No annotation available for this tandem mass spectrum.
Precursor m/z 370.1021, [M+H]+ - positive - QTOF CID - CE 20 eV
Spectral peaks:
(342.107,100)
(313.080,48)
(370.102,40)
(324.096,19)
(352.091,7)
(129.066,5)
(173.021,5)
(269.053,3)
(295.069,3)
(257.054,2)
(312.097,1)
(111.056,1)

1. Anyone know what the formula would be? C16H14F3N3O4
2. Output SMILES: O=C1CN(C(=O)c2cc(-c3ccccc3C(F)(F)F)on2)CC(CO)N1
3. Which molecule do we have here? (6S)-6-(hydroxymethyl)-4-{5-[2-(trifluoromethyl)phenyl]-1,2-oxazole-3-carbonyl}piperazin-2-one
